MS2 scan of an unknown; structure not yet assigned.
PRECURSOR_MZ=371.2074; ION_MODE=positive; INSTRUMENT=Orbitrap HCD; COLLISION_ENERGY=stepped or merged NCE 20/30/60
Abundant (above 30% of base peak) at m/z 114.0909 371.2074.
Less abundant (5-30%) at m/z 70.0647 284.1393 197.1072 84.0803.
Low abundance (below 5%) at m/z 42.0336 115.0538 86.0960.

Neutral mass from [M+H]+: 371.2074 - 1.0073 = 370.2001 Da.
My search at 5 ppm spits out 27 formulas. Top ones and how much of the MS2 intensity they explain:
C10H24F2N10O3 +0.1 ppm, 98%
C12H30N6O5S +0.8 ppm, 98%
C20H26N4O3 -1.0 ppm, 100%
C11H28FN8O3P -1.3 ppm, 98%
C15H27ClN8O +1.3 ppm, 95%
We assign C20H26N4O3, which fits the MS/MS peaks best (-1.0 ppm; RDBE = 10).
Peak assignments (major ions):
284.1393 C16H18N3O2+, loss of morpholine (C4H9NO)
197.1072 C13H13N2+, loss of C7H14N2O3
114.0909 C6H12NO+, loss of C14H15N3O2
84.0803 C5H10N+, loss of C15H17N3O3
70.0647 C4H8N+, loss of C16H19N3O3
Substructures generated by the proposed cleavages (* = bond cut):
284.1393 *CCOC(=O)N1Cc2ccccc2C(c2cnn(C)c2)C1
197.1072 *Cc1ccccc1C(C*)c1cnn(C)c1
114.0909 *CCN1CCOCC1
Compound: Cn1cc(C2CN(C(=O)OCCN3CCOCC3)Cc3ccccc32)cn1; Formula: C20H26N4O3
